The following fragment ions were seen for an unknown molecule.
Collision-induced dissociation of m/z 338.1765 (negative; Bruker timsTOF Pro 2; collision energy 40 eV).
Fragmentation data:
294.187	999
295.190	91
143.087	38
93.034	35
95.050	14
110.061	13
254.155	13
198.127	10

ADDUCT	[M-H]-
PRECURSOR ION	C21H24NO3-
FRAGMENTS	294.187 C20H24NO-, 143.087 C11H11-, 93.034 C6H5O-
FORMULA	C21H25NO3
RDBE	10
GROUPS	carboxylic acid, tertiary amine, benzene ring, piperidine, furan
SMILES	CC(c1ccc(C(=O)O)o1)N1CCC2(CCc3ccccc3C2)CC1
NAME	5-(1-{3,4-dihydro-1H-spiro[naphthalene-2,4'-piperidin]-1'-yl}ethyl)furan-2-carboxylic acid
